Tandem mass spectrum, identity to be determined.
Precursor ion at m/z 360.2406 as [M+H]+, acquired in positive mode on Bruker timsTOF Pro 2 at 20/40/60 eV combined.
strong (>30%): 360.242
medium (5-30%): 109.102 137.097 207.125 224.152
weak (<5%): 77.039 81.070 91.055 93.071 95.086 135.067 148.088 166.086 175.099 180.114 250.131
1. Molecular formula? C19H29N5O2
2. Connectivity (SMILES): C(=O)(C=C1CCC(C)CC1)NCC1CC(OC)CN1c1cc(N)ncn1
